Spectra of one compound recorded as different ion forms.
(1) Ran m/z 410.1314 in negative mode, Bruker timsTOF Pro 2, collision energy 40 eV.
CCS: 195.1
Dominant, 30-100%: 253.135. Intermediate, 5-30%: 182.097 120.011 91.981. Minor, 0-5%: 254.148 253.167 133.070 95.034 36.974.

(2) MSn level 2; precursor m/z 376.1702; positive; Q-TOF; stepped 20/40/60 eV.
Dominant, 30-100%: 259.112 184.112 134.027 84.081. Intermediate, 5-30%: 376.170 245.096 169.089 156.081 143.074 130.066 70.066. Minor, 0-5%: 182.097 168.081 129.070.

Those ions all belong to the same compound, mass 375.1620 from 410.1314 as [M+Cl]-; 375.1629 from 376.1702 as [M+H]+.
FORMULA: C19H25N3O3S
FRAGMENTS: from the [M+Cl]- precursor, 253.135 C16H17N2O-, 120.011 C3H6NO2S-, 91.981 CH2NO2S-
SMILES: O=C(CCN1CCCS1(=O)=O)N1CCCCC1c1cc2ccccc2[nH]1
